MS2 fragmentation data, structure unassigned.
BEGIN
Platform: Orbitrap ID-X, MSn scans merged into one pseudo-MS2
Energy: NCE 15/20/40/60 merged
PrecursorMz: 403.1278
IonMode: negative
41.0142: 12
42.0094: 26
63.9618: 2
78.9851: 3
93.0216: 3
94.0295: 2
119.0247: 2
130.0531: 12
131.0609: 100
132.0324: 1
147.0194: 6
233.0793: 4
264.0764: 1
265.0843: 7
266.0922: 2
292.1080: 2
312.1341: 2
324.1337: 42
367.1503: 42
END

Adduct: [M+Cl]-
Formula: C18H20N6O3
Groups: amide, methoxy, benzene ring, pyridine
Smiles: COCCOc1cc(C(=O)NCc2nnnn2-c2ccc(C)cc2)ccn1
